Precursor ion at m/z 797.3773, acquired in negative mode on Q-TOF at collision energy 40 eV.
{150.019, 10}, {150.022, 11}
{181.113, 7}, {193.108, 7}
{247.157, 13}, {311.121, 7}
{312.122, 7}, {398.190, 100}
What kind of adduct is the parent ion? [2M-H]-
exact_mass_neutral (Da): 399.1940
Molecular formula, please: C17H29N5O4S
Major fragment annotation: 247.157 C13H19N4O-; 150.022 C4H8NO3S-
Can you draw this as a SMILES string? CC(C)Cn1cc(NC(=O)N2CCCC(S(=O)(=O)N3CCOCC3)C2)cn1
Which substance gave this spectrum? N-[1-(2-methylpropyl)-1H-pyrazol-4-yl]-3-(morpholine-4-sulfonyl)piperidine-1-carboxamide
